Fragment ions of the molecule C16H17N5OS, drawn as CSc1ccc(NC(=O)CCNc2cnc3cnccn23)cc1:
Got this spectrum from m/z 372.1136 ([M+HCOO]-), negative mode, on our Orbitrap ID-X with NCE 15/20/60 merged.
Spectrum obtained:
strong (>30%): 123.0141 138.0380 326.1082
medium (5-30%): 180.0492
